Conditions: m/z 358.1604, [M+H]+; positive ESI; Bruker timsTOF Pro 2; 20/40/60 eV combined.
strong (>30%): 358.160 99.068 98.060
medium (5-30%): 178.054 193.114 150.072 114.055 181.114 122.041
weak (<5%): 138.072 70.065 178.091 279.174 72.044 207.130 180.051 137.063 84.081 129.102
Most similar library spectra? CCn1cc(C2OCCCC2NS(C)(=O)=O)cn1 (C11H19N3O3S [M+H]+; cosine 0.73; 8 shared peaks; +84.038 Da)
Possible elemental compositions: C16H24FN3O3S (+2.5 ppm), C11H19N9O5 (+6.2 ppm), C14H28ClNO7 (-6.5 ppm); 66 CHNOPSFCl formulas within 10 ppm
Which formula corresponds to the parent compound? C16H24FN3O3S
Assigned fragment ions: 178.054 C6H12NO3S+, 99.068 C5H9NO+, 98.060 C5H8NO+
From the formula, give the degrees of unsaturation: 6
Moieties: amide, sulfone, tertiary amine, aniline nitrogen, benzene ring, piperazine, aryl fluoride
SMILES: CC(C(=O)NCCN1CCN(c2ccc(F)cc2)CC1)S(C)(=O)=O
